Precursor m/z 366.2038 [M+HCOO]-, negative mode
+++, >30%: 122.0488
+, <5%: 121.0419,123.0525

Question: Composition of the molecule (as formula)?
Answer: C17H27N3O3
Question: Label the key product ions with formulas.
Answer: 122.0488 C6H6N2O-
Question: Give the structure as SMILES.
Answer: COc1ccc(NC(=O)NC2CCOC(CC(C)C)C2)c(C)n1
Question: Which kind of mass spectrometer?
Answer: Bruker timsTOF Pro 2
Question: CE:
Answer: 60 eV
Question: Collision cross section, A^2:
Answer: 195.2
